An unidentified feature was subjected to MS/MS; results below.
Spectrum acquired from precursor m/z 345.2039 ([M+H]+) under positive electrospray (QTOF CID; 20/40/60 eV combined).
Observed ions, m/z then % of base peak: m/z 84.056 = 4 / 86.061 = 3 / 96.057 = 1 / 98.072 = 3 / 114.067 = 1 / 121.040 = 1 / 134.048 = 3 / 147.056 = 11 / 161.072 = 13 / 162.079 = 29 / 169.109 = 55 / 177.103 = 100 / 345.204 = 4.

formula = C17H24N6O2
smiles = Cn1cnnc1C1CN(C(=O)Nc2ccc(C(C)(C)C)nc2)CCO1
